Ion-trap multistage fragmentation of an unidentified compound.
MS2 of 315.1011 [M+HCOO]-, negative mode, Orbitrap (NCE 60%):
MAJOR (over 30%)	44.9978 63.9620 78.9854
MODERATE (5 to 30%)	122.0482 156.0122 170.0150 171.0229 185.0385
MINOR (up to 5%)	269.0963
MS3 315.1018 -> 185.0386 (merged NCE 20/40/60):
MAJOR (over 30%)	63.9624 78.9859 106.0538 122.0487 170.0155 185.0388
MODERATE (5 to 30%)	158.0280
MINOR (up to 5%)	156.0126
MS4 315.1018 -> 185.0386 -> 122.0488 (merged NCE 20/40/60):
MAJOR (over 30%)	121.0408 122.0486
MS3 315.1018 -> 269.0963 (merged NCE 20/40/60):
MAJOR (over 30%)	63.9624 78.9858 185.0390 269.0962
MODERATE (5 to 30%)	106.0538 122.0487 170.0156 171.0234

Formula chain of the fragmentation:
C13H19N2O5S- -(C6H10O3)-> C7H9N2O2S-
C13H19N2O5S- -(CH2O2)-> C12H17N2O3S-
{"formula": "C12H18N2O3S", "smiles": "CS(=O)(=O)c1ccc(NCC2(O)CCCC2)nc1"}
